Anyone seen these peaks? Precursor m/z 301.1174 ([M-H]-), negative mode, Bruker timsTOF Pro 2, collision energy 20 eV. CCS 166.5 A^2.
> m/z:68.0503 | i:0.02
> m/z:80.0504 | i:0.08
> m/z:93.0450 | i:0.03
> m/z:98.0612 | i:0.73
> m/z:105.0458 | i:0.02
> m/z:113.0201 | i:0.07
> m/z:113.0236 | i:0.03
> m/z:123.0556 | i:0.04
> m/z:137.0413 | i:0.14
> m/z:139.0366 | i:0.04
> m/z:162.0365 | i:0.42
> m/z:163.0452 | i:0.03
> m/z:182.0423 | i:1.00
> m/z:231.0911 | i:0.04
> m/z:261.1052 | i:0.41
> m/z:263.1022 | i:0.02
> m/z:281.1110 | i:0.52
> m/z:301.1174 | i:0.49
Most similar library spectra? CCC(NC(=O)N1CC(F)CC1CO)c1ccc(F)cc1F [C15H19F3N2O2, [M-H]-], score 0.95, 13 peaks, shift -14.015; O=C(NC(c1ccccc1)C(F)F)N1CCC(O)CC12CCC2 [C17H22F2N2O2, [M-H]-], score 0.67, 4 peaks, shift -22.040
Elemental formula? C14H17F3N2O2
2D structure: CC(NC(=O)N1CC(F)CC1CO)c1ccc(F)cc1F
